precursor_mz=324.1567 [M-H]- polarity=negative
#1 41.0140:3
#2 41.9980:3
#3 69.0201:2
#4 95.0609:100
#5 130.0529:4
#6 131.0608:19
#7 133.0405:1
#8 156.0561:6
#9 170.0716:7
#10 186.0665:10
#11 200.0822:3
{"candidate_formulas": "C21H21F2N (-0.7 ppm), C15H29ClFNOS (-0.8 ppm), C16H27N3S2 (-2.0 ppm), C8H20F5N7O (-3.0 ppm), C16H19N7O (-3.5 ppm); 17 CHNOPSFCl formulas within 5 ppm", "formula": "C16H19N7O", "fragments": "95.0609 C5H7N2-", "diagnostic_ions": "41.9980 = cyanate", "name": "EiM08-40251", "smiles": "Cc1cc(C)n(CCNC(=O)c2ccc(C)c(-n3cnnn3)c2)n1", "instrument": "Orbitrap ID-X", "collision_energy": "NCE 60"}
